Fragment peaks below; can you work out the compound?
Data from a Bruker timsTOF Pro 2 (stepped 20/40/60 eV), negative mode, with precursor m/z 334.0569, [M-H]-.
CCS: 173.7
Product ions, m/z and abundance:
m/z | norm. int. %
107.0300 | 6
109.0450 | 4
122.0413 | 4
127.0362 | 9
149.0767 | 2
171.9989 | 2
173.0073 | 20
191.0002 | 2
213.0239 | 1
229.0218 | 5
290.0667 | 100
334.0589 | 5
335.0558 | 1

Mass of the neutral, [M-H]- basis: 334.0569 + 1.0073 = 335.0642 Da
Of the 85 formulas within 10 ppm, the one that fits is C13H15F2NO5S (+0.8 ppm, RDBE 6).
What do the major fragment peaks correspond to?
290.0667 C12H14F2NO3S-, loss of carbon dioxide (CO2)
229.0218 C9H8FNO3S-, loss of C4H6FO2
173.0073 C7H6FO2S-, loss of C6H8FNO3
127.0362 C7H5F2-, loss of C6H9NO5S
109.0450 C7H6F-, loss of C6H8FNO5S
107.0300 C7H4F-, loss of C6H10FNO5S
Interpreted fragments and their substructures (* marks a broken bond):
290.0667 *CC1COCCN1S(=O)(=O)c1cc(C)c(F)cc1F
127.0362 *c1cc(C)c(F)cc1F
The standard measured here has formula C13H15F2NO5S and structure Cc1cc(S(=O)(=O)N2CCOCC2CC(=O)O)c(F)cc1F.
